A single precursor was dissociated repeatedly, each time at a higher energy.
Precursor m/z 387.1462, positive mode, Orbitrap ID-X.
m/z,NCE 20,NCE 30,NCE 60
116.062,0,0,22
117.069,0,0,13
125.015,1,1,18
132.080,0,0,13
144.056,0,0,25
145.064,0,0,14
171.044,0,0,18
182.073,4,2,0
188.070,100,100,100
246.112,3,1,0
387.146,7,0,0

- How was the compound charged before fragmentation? [M+H]+
- Annotated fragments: 188.070 C11H10NO2+, 171.044 C11H7O2+, 145.064 C10H9O+, 132.080 C9H10N+, 125.015 C7H6Cl+, 117.069 C9H9+, 116.062 C9H8+
- Elemental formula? C21H23ClN2O3
- Structure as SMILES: O=C1CCCc2cc(C(=O)N(CCCO)Cc3cccc(Cl)c3)ccc2N1
